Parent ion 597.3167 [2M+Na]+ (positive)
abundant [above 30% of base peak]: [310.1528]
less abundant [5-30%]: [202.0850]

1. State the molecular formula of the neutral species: C16H21N3O2
2. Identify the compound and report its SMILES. C(=O)(C1CCCN(C(=O)C2CC2)C1)N(C)c1ccccn1
3. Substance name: 1-cyclopropanecarbonyl-N-methyl-N-(pyridin-2-yl)piperidine-3-carboxamide
4. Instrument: Bruker timsTOF Pro 2
5. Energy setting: 40 eV
6. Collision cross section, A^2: 241.0
